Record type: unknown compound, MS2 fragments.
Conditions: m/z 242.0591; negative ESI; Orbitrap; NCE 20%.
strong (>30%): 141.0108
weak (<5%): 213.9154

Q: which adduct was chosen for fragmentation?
[M-H]-
Based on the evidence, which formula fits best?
C11H14ClNO3
Enter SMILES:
Cc1cc(Cl)ccc1OCCCC(=O)NO
Best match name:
Droxinostat
